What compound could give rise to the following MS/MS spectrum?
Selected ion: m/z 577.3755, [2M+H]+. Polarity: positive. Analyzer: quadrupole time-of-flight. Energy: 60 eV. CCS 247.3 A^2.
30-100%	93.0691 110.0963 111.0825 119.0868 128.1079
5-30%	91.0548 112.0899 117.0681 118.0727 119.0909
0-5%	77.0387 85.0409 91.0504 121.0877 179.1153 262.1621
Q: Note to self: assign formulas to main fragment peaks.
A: 128.1079 C7H14NO+, 119.0868 C9H11+, 111.0825 C7H11O+, 110.0963 C7H12N+, 93.0691 C7H9+
Q: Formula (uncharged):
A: C17H24N2O2
Q: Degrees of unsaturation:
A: 7
Q: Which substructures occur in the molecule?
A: urea, benzene ring
Q: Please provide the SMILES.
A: CCc1ccccc1CNC(=O)NCC1CC2CCC1O2
Q: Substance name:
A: 1-[(2-ethylphenyl)methyl]-3-({7-oxabicyclo[2.2.1]heptan-2-yl}methyl)urea
